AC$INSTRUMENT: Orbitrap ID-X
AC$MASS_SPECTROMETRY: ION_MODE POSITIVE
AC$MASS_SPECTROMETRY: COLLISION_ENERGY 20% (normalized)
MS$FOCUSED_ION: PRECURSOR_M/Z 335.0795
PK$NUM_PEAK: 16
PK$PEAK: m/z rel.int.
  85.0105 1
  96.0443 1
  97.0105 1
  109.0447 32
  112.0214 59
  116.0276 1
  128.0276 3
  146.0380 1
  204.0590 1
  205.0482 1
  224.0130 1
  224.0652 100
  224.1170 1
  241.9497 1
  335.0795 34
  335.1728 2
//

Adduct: [M+H]+
Candidate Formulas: C15H15FN4S2 (0.0 ppm), C14H11FN4O5 (+2.6 ppm), C11H16Cl2N6O2 (+3.1 ppm); 48 CHNOPSFCl formulas within 5 ppm
Formula: C15H15FN4S2
Precursor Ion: C15H16FN4S2+
Fragments: 224.0652 C10H11FN3S+; 112.0214 C5H6NS+; 109.0447 C7H6F+
Diagnostic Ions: 109.0447 = fluorobenzyl
Smiles: Cc1nnc(SCc2ccccc2F)n1NCc1cccs1
